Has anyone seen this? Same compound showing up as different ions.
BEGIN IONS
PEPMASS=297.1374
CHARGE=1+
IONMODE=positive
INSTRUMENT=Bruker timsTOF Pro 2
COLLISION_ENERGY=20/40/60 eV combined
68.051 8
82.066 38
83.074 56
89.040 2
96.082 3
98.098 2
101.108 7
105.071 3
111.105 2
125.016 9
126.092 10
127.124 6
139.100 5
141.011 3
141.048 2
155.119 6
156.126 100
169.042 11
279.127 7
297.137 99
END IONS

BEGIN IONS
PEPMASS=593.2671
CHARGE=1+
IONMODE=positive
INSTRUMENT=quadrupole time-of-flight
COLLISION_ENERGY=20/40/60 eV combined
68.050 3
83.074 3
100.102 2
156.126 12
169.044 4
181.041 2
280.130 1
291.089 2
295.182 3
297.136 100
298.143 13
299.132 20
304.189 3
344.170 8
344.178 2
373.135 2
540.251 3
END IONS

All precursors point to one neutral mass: 296.1301 from 297.1374 as [M+H]+; 296.1299 from 593.2671 as [2M+H]+.
What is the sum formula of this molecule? C15H21ClN2O2. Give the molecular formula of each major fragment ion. from the [2M+H]+ precursor, 297.136 C15H22ClN2O2+, 156.126 C8H16N2O+, 83.074 C5H9N+. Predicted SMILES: O(c1ccc(Cl)cc1C)C(C)C(=O)N1CCC(CN)C1.
